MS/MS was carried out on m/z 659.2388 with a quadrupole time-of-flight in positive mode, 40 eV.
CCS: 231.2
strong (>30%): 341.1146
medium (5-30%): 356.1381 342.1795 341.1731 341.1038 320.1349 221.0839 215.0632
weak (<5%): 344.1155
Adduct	[2M+Na]+
Formula	C13H22N2O5S
Smiles	CCN(C1CCN(C(=O)C2CC2C(=O)O)CC1)S(C)(=O)=O
Name	2-[4-(N-ethylmethanesulfonamido)piperidine-1-carbonyl]cyclopropane-1-carboxylic acid
